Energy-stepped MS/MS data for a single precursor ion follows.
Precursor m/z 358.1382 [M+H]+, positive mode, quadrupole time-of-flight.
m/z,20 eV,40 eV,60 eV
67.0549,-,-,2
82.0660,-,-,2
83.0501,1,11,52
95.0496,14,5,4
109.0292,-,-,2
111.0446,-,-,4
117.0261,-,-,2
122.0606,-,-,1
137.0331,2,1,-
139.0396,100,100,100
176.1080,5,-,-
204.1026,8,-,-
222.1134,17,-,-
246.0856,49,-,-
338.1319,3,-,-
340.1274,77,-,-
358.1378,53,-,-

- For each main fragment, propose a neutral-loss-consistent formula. 340.1274 C16H17F3N3O2+, 246.0856 C10H11F3N3O+, 222.1134 C12H16NO3+, 139.0396 C7H7O3+, 95.0496 C6H7O+, 83.0501 C5H7O+
- Suggest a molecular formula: C16H18F3N3O3
- 2D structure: Cc1cc(CO)oc1C(=O)N1CCC(n2ccc(C(F)(F)F)n2)CC1
